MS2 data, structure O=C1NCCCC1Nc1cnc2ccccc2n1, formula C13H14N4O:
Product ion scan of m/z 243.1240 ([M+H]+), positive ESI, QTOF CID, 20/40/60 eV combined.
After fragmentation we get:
70.0652 51 <C4H8N+>,
75.0231 3,
98.0606 3 <C5H8NO+>,
102.0343 22,
118.0529 7,
119.0604 4,
129.0453 32 <C8H5N2+>,
145.0643 3,
146.0718 68 <C8H8N3+>,
170.0715 3 <C10H8N3+>,
198.0662 4 <C11H8N3O+>,
198.1031 9 <C12H12N3+>,
225.1130 3 <C13H13N4+>,
226.0980 19 <C13H12N3O+>,
243.1246 100 <C13H15N4O+>
